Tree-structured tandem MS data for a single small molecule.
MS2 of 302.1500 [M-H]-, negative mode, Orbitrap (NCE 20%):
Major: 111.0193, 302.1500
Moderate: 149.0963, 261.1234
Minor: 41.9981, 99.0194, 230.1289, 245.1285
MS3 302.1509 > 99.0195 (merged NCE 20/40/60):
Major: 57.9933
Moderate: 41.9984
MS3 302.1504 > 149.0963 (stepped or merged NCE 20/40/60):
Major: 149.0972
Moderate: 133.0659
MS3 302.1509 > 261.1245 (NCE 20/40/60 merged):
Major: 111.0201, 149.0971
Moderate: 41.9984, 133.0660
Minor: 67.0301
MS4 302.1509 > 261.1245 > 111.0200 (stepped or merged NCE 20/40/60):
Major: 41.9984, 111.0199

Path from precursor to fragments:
C16H20N3O3- -(C6H7N3O2)-> C10H13O-
C16H20N3O3- -(C2H3N)-> C14H17N2O3- -(C10H14O)-> C4H3N2O2-
FORMULA	C16H21N3O3
SMILES	Cc1nonc1NC(=O)C(C)Oc1ccc(C(C)(C)C)cc1
